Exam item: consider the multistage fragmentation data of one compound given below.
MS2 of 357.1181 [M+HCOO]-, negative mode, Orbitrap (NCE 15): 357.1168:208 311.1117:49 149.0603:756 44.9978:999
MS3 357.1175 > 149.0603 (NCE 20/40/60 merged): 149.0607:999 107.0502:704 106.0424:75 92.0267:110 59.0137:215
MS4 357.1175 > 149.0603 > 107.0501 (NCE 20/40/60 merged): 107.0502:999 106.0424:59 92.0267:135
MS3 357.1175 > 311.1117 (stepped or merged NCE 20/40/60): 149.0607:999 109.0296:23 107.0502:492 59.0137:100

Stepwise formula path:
C16H21O9- -(C7H12O7)-> C9H9O2- -(C2H2O)-> C7H7O-
C16H21O9- -(CH2O2)-> C15H19O7-
Question: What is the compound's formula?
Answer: C15H20O7
Question: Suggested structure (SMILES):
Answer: CC(=O)c1c(C)cccc1OC1OC(CO)C(O)C(O)C1O
Question: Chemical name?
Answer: Juniperoside III
